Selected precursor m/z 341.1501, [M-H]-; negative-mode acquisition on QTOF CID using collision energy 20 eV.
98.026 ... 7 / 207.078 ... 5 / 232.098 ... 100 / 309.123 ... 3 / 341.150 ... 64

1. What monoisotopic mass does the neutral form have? 342.1580
2. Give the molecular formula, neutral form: C19H22N2O4
3. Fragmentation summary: 232.098 C13H14NO3-, 207.078 C10H11N2O3-, 98.026 C4H4NO2-
4. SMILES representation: COCc1ccccc1CNC(=O)C1CC(=O)N(Cc2ccco2)C1
